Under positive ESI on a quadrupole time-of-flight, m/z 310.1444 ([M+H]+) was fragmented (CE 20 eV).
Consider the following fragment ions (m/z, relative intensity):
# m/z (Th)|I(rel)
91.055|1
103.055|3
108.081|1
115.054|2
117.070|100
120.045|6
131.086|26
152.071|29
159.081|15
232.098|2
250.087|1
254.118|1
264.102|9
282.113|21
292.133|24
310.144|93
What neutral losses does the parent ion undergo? H2O (water) to 292.133; C2H4 (ethylene) to 282.113. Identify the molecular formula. C19H19NO3. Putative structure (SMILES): COC(=O)c1ccc(NC(=O)C2(c3ccccc3)CCC2)cc1.
